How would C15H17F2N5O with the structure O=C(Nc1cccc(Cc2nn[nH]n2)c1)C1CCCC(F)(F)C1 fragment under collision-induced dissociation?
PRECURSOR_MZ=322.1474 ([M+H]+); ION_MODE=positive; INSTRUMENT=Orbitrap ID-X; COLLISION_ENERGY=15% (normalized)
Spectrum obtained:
tall (> 30 %): [252.119 / 302.141 / 322.147]
medium (5–30 %): [212.107 / 232.113 / 274.135]
short (≤ 5 %): [270.130]
